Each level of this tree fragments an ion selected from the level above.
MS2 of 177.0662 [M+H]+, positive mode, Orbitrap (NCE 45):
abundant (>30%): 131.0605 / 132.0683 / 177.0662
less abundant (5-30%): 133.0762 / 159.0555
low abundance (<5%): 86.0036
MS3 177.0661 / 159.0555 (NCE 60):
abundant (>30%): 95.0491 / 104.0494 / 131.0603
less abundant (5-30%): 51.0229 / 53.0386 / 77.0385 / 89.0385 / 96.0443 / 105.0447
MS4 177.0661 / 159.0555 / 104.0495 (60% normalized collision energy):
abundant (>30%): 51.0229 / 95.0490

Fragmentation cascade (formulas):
C9H9N2O2+, minus H2O gives C9H7N2O+, minus C2HNO gives C7H6N+
FORMULA	C9H8N2O2
SMILES	O=C(O)Cc1ccc2nc[nH]c2c1
